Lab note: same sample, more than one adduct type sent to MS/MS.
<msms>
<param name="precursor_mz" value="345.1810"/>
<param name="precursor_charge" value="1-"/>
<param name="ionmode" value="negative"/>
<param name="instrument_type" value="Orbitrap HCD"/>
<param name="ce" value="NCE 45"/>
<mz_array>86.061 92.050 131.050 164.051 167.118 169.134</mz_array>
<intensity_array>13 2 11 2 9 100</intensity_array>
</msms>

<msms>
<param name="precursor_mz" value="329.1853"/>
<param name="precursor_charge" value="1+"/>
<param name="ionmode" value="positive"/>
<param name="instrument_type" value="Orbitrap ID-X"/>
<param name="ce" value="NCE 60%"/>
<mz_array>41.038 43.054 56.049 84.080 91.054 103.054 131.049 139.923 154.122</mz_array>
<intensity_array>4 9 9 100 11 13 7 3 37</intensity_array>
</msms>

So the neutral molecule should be 346.1883 from 345.1810 as [M-H]-; 346.1886 from 329.1853 as [M+H-H2O]+.
{"formula": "C19H26N2O4", "fragments": "from the [M+H-H2O]+ precursor, 154.122 C9H16NO+, 103.054 C8H7+, 91.054 C7H7+, 84.080 C5H10N+, 43.054 C3H7+", "smiles": "CC(C)C(=O)NC1CCCN(C(=O)CCc2ccccc2C(=O)O)C1"}
